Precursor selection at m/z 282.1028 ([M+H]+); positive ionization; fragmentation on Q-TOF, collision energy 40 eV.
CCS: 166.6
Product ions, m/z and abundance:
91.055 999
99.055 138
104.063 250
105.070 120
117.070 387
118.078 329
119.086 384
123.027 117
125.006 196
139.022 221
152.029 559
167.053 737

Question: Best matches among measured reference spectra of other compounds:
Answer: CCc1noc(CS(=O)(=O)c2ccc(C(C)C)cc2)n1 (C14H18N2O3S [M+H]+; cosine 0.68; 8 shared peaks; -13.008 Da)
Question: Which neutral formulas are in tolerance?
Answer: C11H15N5O2S (+3.1 ppm), C16H12FN3O (-3.3 ppm), C10H19NO6S (+7.9 ppm); 25 CHNOPSFCl formulas within 10 ppm
Question: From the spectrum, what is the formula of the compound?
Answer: C11H15N5O2S
Question: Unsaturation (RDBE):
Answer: 7
Question: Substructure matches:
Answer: sulfonamide, benzene ring
Question: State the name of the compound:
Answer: N-(2-methyl-2H-1,2,3,4-tetrazol-5-yl)-4-(propan-2-yl)benzene-1-sulfonamide
Question: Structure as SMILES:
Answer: CC(C)c1ccc(S(=O)(=O)Nc2nnn(C)n2)cc1
